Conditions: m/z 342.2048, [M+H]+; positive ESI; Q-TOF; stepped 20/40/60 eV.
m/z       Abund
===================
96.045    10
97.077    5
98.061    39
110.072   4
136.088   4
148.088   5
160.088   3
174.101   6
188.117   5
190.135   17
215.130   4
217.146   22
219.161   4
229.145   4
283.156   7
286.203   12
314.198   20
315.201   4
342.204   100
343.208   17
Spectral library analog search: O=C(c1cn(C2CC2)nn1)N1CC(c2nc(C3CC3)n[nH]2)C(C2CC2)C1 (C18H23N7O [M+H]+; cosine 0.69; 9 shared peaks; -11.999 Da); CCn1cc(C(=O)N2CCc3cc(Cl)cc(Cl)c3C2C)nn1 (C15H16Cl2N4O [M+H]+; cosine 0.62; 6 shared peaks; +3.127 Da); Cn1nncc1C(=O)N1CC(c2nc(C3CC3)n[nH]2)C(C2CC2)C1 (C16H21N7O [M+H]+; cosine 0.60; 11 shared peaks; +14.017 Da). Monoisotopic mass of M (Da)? 341.1964. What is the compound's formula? C17H23N7O. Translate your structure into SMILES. Cc1c(C(=O)N2CC(c3nc(C4CC4)n[nH]3)C(C3CC3)C2)nnn1C.
